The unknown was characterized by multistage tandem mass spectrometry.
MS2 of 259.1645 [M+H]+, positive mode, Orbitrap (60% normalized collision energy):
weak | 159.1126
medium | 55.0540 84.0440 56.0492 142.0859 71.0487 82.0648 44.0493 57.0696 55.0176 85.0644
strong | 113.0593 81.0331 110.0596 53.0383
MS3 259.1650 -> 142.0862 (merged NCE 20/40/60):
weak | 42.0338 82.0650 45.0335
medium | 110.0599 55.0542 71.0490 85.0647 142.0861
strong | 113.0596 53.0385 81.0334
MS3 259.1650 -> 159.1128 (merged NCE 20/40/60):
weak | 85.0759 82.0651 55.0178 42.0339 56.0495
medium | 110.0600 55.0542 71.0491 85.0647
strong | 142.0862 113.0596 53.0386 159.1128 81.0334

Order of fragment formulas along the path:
C12H23N2O4+ -(C5H11NO2)-> C7H12NO2+
C12H23N2O4+ -(C5H8O2)-> C7H15N2O2+
formula	C12H22N2O4
smiles	COC(=O)C1CNCCC1NC(=O)OC(C)(C)C
